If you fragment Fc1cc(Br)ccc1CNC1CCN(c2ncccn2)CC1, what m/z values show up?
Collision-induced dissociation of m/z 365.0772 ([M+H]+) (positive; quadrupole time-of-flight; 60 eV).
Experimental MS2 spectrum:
- high (> 30 %): 108.0561 [C5H6N3+],134.0720 [C7H8N3+],79.0301 [C4H3N2+]
- mid (5–30 %): 186.9562 [C7H5BrF+],108.0376 [C7H5F+],162.1037 [C9H12N3+],81.0457 [C4H5N2+],106.0408 [C5H4N3+],96.0562 [C4H6N3+],120.0570 [C6H6N3+],160.0873 [C9H10N3+]
- low (≤ 5 %): 107.0615 [C6H7N2+],107.0298 [C7H4F+],146.0716 [C8H8N3+],145.0773 [C9H9N2+],147.0798 [C8H9N3+],92.0501 [C6H6N+]
CCS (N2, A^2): 176.7
